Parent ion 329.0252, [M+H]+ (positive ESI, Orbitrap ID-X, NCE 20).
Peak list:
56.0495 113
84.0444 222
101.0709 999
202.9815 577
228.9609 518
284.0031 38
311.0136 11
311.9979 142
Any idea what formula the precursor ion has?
C11H14BrN4O3+
Main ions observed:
228.9609 C7H6BrN2O2+; 202.9815 C6H8BrN2O+; 101.0709 C4H9N2O+
Fragment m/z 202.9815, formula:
C6H8BrN2O+
Composition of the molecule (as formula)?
C11H13BrN4O3
Functional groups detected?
amide; urea; pyridine; aryl bromide
Molecular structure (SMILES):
Cn1cc(Br)cc(NC(=O)NC2(C(N)=O)CC2)c1=O
Known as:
1-{[(5-bromo-1-methyl-2-oxo-1,2-dihydropyridin-3-yl)carbamoyl]amino}cyclopropane-1-carboxamide
